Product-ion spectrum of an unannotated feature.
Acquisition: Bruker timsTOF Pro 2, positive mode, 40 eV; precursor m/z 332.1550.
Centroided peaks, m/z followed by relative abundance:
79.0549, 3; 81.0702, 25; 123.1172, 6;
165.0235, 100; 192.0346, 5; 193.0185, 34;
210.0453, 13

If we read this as [M+H]+, the neutral should be 332.1550 - 1.0073 = 331.1477 Da.
Of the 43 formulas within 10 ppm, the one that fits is C16H21N5OS (+3.1 ppm, RDBE 9).
With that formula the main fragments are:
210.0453 C7H8N5OS+, loss of C9H14
193.0185 C7H5N4OS+, loss of C9H17N
192.0346 C7H6N5S+, loss of C9H16O
165.0235 C6H5N4S+, loss of C10H17NO
123.1172 C9H15+, loss of C7H7N5OS
81.0702 C6H9+, loss of C10H13N5OS
Which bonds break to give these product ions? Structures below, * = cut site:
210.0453 *NC(=O)Cc1csc(-c2nnc[nH]2)n1
193.0185 *C(=O)Cc1csc(-c2nnc[nH]2)n1
165.0235 *Cc1csc(-c2nnc[nH]2)n1
123.1172 *C(C)C1CC2CCC1C2
In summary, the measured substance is CC(NC(=O)Cc1csc(-c2nnc[nH]2)n1)C1CC2CCC1C2, of composition C16H21N5OS.
